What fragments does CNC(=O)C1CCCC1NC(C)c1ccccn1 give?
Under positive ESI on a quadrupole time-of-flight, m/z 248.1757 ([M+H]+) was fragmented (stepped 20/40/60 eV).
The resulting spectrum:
m/z | rel. int. | ion
:-: | :-: | :-:
78.034 | 34 | C5H4N+
106.066 | 100 | C7H8N+
112.076 | 9 | C6H10NO+
123.092 | 8 | C7H11N2+
126.092 | 40 | C7H12NO+
217.134 | 21 | C13H17N2O+
230.165 | 11 | C14H20N3+
248.177 | 39 | C14H22N3O+
CCS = 155.8
